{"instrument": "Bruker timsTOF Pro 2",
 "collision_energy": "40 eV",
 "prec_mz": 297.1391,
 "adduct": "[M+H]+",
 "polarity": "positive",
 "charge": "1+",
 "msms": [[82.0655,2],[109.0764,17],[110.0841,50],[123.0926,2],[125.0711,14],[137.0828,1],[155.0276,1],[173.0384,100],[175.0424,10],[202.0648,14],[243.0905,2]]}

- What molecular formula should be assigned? C13H20N4O2S
- What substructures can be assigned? nitrile; sulfonamide; pyrazole
- Molecular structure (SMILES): c1(S(=O)(=O)N(CCC#N)CC2CC2)c(C)nn(C)c1C
